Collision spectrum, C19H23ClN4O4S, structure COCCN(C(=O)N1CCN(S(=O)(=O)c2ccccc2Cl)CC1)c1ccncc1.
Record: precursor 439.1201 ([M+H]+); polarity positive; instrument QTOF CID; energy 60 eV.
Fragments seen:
msms <- data.frame(mz = c(75.0237, 107.0613, 111.0002, 121.0400, 121.0766, 139.0061, 158.9672, 174.9619),
  ab = c(57, 34, 1000, 55, 45, 230, 35, 168),
  assignment = c("C6H3+", NA, "C6H4Cl+", "C6H5N2O+", "C7H9N2+", NA, "C6H4ClOS+", "C6H4ClO2S+"))
CCS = 197.0
